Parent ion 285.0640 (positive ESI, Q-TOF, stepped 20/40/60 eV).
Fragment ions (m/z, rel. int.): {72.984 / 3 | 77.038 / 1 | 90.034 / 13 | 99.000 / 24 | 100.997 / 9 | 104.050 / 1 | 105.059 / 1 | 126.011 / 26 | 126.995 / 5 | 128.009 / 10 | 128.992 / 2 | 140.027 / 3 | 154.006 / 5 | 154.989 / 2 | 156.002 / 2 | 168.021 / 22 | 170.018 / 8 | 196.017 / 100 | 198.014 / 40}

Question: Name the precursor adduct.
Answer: [M+H]+
Question: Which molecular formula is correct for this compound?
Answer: C12H13ClN2O4
Question: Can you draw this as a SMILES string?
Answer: C(C)(NC(=O)c1cc(NC(C)=O)ccc1Cl)C(=O)O
Question: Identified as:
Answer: (2S)-2-[(2-chloro-5-acetamidophenyl)formamido]propanoic acid
